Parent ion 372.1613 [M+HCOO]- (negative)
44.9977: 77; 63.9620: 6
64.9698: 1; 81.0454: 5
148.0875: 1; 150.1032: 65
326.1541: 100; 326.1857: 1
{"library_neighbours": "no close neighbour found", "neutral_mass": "327.1617", "formula": "C15H25N3O3S", "precursor_ion": "C16H26N3O5S-", "fragments": "326.1541 C15H24N3O3S-, 150.1032 C8H12N3-, 81.0454 C4H5N2-, 63.9620 O2S-", "neutral_losses": "CH2O2 (formic acid from the adduct) to 326.1541", "smiles": "C1(CCS(=O)(=O)N2CCCC(c3ccn[nH]3)C2)CCCOC1", "instrument": "Orbitrap ID-X", "collision_energy": "stepped or merged NCE 15/20/60"}
